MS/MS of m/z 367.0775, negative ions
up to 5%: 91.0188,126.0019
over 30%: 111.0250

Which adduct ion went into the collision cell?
[M+HCOO]-
So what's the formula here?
C15H15FN2O3S
Ion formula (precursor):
C16H16FN2O5S-
Major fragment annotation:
126.0019 C5H4NOS-; 111.0250 C6H4FO-
What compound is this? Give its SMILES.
CC(CNC(=O)c1cc(C(N)=O)cs1)Oc1ccc(F)cc1
Instrument:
Bruker timsTOF Pro 2
Collision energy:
40 eV
CCS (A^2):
183.1
